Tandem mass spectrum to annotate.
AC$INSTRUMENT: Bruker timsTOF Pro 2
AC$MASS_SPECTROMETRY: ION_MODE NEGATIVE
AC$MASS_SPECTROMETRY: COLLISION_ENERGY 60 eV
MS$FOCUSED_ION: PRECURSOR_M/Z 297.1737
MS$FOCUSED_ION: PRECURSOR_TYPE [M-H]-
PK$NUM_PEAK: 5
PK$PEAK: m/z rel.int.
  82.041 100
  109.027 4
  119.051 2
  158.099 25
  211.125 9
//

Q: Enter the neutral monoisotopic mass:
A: 298.1794
Q: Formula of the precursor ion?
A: C17H21N4O-
Q: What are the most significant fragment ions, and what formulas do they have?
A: 158.099 C11H12N-, 109.027 C4H3N3O-, 82.041 C3H4N3-
Q: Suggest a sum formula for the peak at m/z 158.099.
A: C11H12N-
Q: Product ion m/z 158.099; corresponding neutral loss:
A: C6H9N3O
Q: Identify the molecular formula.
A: C17H22N4O
Q: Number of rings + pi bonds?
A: 9
Q: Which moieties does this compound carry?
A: amide; benzene ring
Q: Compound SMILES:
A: c12ccc(C(C)C)cc1C(NC(=O)c1n[nH]nc1C)CCC2
